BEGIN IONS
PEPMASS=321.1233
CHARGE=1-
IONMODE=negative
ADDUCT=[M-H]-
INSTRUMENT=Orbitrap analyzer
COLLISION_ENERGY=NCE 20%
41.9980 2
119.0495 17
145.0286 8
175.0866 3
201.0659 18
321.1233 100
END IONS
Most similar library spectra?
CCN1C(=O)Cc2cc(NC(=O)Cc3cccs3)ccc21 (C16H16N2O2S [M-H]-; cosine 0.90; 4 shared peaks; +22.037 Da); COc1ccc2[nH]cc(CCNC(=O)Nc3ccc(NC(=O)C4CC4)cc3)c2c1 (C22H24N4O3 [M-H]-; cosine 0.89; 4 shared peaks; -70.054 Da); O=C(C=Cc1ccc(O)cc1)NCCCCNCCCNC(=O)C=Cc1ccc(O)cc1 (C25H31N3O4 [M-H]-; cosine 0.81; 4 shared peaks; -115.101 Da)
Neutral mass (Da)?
322.1317
Empirical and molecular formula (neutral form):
C19H18N2O3
What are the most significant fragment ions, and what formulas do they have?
201.0659 C11H9N2O2-, 145.0286 C9H5O2-, 119.0495 C8H7O-
Substructure-indicative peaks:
41.9980 = cyanate
Functional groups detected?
amide, phenol, benzene ring, indole
Structure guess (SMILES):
O=C(C=Cc1ccc(O)cc1)NCCc1c[nH]c2ccc(O)cc12
Library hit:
N-(p-Coumaroyl) Serotonin
What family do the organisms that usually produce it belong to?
Asteraceae
